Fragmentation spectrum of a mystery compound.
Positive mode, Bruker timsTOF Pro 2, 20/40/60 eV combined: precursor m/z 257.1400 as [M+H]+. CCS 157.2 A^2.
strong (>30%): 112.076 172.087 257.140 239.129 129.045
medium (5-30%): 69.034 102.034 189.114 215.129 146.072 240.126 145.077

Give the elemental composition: C14H16N4O
Deduced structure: CC1CC(=O)NCCN1c1cnc2ccccc2n1
